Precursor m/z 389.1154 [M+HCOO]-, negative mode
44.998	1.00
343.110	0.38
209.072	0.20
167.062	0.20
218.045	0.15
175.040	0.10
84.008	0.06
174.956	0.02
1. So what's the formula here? C18H17FN2O4
2. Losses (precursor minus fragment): CH2O2 (formic acid from the adduct) to 343.110
3. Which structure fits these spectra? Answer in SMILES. O=C(NCc1ccc(F)cc1)NCC(O)c1ccc(-c2ccco2)o1
4. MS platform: Orbitrap ID-X
5. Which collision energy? NCE 20%
